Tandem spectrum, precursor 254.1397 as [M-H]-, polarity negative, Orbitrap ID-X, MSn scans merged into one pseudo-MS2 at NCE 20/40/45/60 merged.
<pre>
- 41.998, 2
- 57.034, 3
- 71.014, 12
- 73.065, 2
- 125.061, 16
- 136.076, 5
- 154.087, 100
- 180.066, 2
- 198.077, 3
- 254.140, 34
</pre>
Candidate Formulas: C13H21NO4 (-0.3 ppm), C11H23F2NOS (+0.5 ppm), C8H22ClN5O2 (+3.0 ppm), C10H22FNO5 (-4.8 ppm); 5 CHNOPSFCl formulas within 5 ppm
Formula: C13H21NO4
Fragments: 154.087 C8H12NO2-; 125.061 C7H9O2-; 71.014 C3H3O2-
Smiles: CC(C)(C)OC(=O)N1CC(C2CC(C(=O)O)C2)C1
